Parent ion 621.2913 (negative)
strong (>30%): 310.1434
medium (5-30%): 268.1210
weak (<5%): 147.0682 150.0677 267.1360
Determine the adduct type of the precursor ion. [2M-H]-. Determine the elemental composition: C15H17N7O. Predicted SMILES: CCc1nc(C#N)cc(N2CCC(c3cc(O)nc(N)n3)C2)n1. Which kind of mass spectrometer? Bruker timsTOF Pro 2. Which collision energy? 20/40/60 eV combined. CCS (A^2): 284.3.
